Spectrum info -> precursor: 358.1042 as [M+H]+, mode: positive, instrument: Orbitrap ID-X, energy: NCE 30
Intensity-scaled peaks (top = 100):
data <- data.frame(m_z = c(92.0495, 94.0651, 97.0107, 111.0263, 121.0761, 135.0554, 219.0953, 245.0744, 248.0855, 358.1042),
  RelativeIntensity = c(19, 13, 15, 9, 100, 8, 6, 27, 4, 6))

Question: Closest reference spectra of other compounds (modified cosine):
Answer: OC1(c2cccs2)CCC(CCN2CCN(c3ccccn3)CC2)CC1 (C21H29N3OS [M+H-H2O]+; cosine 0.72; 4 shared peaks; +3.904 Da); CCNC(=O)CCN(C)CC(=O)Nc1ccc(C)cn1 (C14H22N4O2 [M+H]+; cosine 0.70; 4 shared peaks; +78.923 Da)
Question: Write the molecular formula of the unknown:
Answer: C18H19N3OS2
Question: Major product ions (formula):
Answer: 245.0744 C13H13N2OS+, 121.0761 C7H9N2+, 92.0495 C6H6N+
Question: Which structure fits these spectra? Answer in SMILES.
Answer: O=C(NCc1cccs1)N(CCc1cccs1)Cc1cccnc1
